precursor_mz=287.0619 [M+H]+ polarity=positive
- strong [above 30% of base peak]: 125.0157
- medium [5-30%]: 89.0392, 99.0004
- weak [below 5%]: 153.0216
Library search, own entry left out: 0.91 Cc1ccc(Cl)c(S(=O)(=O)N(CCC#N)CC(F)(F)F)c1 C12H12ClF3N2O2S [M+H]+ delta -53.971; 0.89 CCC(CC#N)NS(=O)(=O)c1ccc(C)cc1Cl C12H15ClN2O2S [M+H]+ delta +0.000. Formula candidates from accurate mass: C12H15ClN2O2S (+1.2 ppm), C6H10F3N6O2P (-3.0 ppm), C7H9F3N4O5 (+7.4 ppm), C7H15FN4O3S2 (-8.2 ppm); 50 CHNOPSFCl formulas within 10 ppm. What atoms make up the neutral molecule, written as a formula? C12H15ClN2O2S. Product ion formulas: 125.0157 C7H6Cl+, 99.0004 C3H3N2S+, 89.0392 C7H5+. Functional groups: nitrile, sulfonamide, benzene ring, aryl chloride. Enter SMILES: CCC(CC#N)NS(=O)(=O)c1cc(C)ccc1Cl. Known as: 2-chloro-N-(1-cyanobutan-2-yl)-5-methylbenzene-1-sulfonamide. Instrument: Bruker timsTOF Pro 2. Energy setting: 40 eV. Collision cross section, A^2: 157.8.
